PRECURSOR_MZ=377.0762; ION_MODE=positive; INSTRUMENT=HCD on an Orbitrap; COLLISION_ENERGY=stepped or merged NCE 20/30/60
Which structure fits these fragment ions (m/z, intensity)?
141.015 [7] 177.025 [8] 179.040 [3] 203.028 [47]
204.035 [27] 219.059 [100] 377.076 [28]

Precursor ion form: [M+H]+
Chemical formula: C18H14F2N2O3S
Moieties: ester; methoxy; aniline nitrogen; benzene ring; thiazole; aryl fluoride
Compound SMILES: COc1cccc2sc(N3CC(OC(=O)c4c(F)cccc4F)C3)nc12
